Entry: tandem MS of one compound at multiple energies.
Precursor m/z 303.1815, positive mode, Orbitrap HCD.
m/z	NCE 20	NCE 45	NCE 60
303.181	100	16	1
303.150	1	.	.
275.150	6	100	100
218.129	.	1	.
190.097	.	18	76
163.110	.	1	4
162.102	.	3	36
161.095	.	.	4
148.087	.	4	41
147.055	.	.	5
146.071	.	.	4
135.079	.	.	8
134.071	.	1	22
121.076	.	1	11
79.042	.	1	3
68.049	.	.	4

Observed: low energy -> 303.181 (C16H23N4O2+) base peak; high energy -> 275.150 (C14H19N4O2+) base peak.
{"adduct": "[M+H]+", "fragments": "275.150 C14H19N4O2+, 190.097 C10H12N3O+, 162.102 C9H12N3+, 148.087 C8H10N3+, 134.071 C7H8N3+, 121.076 C7H9N2+", "formula": "C16H22N4O2", "smiles": "O=C(NC1CC1)C1CN(c2cc(C3CCC3)ncn2)CCO1", "name": "4-(6-cyclobutylpyrimidin-4-yl)-N-cyclopropylmorpholine-2-carboxamide"}
